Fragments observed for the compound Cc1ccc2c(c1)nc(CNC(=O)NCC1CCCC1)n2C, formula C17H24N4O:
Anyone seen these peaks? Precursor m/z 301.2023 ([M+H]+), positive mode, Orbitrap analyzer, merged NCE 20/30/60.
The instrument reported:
- over 30%: 159.0916 [C10H11N2+],176.1182 [C10H14N3+],202.0974 [C11H12N3O+]
- 5 to 30%: 301.2026 [C17H25N4O+]
- up to 5%: 144.0681 [C9H8N2+]
